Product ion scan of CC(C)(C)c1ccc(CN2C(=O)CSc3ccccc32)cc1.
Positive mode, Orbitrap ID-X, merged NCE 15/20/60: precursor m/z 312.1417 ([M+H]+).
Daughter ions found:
strong (>30%): 147.1165 [C11H15+]
medium (5-30%): 105.0694 119.0851 [C9H11+] 132.0930 [C10H12+] 150.0369 [C8H8NS+] 178.0322 [C9H8NOS+] 312.1428
weak (<5%): 91.0538 [C7H7+] 117.0694 [C9H9+]
